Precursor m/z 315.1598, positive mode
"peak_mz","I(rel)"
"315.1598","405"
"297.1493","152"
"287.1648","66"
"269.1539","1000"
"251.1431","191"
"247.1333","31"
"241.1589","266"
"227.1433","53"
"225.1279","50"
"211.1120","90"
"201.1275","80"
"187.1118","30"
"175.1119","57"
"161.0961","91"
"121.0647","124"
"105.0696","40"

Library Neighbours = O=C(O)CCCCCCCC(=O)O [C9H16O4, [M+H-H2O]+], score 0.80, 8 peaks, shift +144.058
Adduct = [M+H]+
Formula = C19H22O4
Class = Prenol lipids / Diterpenoids
Smiles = CC1=CC(=O)CC2C1CCC(C)C21COC(c2ccoc2)C1=O
Name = cis-Dehydrocrotonin
Instrument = Orbitrap ID-X
Collision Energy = NCE 20
